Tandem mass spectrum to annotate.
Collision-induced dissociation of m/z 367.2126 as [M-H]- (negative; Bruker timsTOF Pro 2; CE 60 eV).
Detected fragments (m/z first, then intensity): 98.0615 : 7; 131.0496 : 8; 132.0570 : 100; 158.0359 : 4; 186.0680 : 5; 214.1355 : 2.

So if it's [M-H]-, the molecule itself is 367.2126 + 1.0073 = 368.2199 Da.
10 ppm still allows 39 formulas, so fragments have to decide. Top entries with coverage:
C16H29ClN8 -1.3 ppm, 100%
C17H24N10 +3.6 ppm, 100%
C21H28N4O2 -3.7 ppm, 100%
Fragments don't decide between C21H28N4O2 and C17H24N10 here. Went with C21H28N4O2 (-3.7 ppm, RDBE 10).
Main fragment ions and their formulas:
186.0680 C10H8N3O-, loss of C11H19NO
158.0359 C8H4N3O-, loss of C13H23NO
132.0570 C7H6N3-, loss of C14H21NO2
98.0615 C5H8NO-, loss of C16H19N3O
With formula C21H28N4O2, the structure that explains the spectrum is CC1CC1C(=O)NCCC(=O)Nc1nc2ccccc2n1C1CCCCC1.
